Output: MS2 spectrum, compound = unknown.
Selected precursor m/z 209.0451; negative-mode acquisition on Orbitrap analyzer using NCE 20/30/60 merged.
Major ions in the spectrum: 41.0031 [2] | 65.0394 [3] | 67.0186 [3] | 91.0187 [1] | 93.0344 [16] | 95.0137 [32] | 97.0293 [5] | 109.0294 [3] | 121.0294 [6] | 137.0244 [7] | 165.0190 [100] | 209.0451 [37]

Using [M-H]-, the arithmetic 209.0451 + 1.0073 gives 210.0524 Da for M.
There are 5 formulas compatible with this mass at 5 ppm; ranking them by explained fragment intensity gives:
C10H10O5 -2.1 ppm, 100%
C8H12F2O2S -1.1 ppm, 96%
C11H11FOS +4.3 ppm, 14%
C5H11ClN4O3 +1.9 ppm, 12%
C6H6F4N4 -2.3 ppm, 2%
On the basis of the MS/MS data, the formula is C10H10O5 (-2.1 ppm; 6 rings and double bonds).
Given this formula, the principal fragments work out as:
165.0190 C8H5O4-, loss of C2H4O
137.0244 C7H5O3-, loss of C3H4O2
121.0294 C7H5O2-, loss of C3H4O3
93.0344 C6H5O-, loss of C4H4O4
65.0394 C5H5-, loss of C5H4O5
Bond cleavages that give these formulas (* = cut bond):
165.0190 *C(=O)c1c(O)cc(O)cc1C(*)O
The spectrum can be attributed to 3,4-Dihydro-3-methyl-4,6,8-trihydroxy-1H-2-benzopyran-1-one, C10H10O5, CC1OC(=O)c2c(O)cc(O)cc2C1O.
